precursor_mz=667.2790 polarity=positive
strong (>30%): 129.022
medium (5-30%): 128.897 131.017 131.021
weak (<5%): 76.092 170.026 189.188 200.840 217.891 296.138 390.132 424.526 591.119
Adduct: [2M+H]+
Empirical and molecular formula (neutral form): C16H20ClN5O
Exercise: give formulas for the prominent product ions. 129.022 C5H6ClN2+
Compound: (4S,5R)-4-({[(4-chloro-1-methyl-1H-pyrazol-5-yl)methyl]amino}methyl)-1-methyl-5-(pyridin-4-yl)pyrrolidin-2-one
In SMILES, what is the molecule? Cn1ncc(Cl)c1CNCC1CC(=O)N(C)C1c1ccncc1
Instrument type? Bruker timsTOF Pro 2
Which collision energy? 60 eV
